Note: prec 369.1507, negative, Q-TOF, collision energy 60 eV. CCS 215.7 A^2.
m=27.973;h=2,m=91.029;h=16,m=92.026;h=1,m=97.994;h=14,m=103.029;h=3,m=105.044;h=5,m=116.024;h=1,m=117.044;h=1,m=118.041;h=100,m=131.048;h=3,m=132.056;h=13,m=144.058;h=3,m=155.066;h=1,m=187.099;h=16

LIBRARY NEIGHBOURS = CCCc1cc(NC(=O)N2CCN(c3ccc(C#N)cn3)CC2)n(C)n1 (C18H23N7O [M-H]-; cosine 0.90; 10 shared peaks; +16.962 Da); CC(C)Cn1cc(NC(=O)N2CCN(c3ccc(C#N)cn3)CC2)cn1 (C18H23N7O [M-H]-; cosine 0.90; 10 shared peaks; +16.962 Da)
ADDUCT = [M-H]-
NEUTRAL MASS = 370.1576
CANDIDATE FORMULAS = C18H22N6OS (+1.1 ppm), C23H24F2S (+3.5 ppm), C15H26N6OS2 (-8.0 ppm), C11H23FN6O7 (-8.8 ppm); 84 CHNOPSFCl formulas within 10 ppm
FORMULA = C18H22N6OS
FRAGMENTS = 187.099 C10H11N4-; 118.041 C6H4N3-; 91.029 C5H3N2-
SMILES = CC(C)(C)c1cnc(NC(=O)N2CCN(c3ccc(C#N)cn3)CC2)s1
